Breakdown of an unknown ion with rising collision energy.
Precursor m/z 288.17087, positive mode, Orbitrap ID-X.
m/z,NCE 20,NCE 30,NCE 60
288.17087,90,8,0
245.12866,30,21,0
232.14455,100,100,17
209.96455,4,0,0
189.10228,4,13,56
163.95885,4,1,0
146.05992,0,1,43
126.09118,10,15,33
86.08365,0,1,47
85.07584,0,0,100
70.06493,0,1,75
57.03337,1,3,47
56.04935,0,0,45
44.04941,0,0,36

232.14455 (C13H18N3O+) dominates at low energy and 85.07584 (C4H9N2+) at high energy.
Adduct: [M+H]+
Fragments: 245.12866 C14H17N2O2+, 232.14455 C13H18N3O+, 189.10228 C11H13N2O+, 146.05992 C9H8NO+, 126.09118 C7H12NO+, 86.08365 C4H10N2+, 85.07584 C4H9N2+, 70.06493 C4H8N+
Formula: C16H21N3O2
Smiles: CCC(=O)N1CCN(CCOc2ccccc2C#N)CC1
